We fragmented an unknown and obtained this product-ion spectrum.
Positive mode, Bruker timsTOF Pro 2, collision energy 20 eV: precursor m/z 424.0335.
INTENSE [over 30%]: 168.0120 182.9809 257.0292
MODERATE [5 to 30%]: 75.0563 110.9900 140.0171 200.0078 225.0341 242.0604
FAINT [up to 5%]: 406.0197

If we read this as [M+H]+, the neutral should be 424.0335 - 1.0073 = 423.0262 Da.
Elemental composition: C17H18BrN3O3S, +2.4 ppm, RDBE 10.
Which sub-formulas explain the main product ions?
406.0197 C17H17BrN3O2S+, loss of water (H2O)
257.0292 C10H14BrN2O+, loss of C7H5NO2S
200.0078 C8H11BrN+, loss of C9H8N2O3S
182.9809 C8H8Br+, loss of C9H11N3O3S
168.0120 C7H6NO2S+, loss of C10H13BrN2O
140.0171 C6H6NOS+, loss of C11H13BrN2O2
110.9900 C5H3OS+, loss of C12H16BrN3O2
75.0563 C2H7N2O+, loss of C15H12BrNO2S
For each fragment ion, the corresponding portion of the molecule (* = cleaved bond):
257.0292 *NCC(=O)NC(C)c1ccccc1Br
200.0078 *NC(C)c1ccccc1Br
182.9809 *C(C)c1ccccc1Br
168.0120 *C(=O)CNC(=O)c1cccs1
The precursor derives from N-[1-(2-bromophenyl)ethyl]-2-{2-[(thiophen-2-yl)formamido]acetamido}acetamide (C17H18BrN3O3S), SMILES CC(NC(=O)CNC(=O)CNC(=O)c1cccs1)c1ccccc1Br.
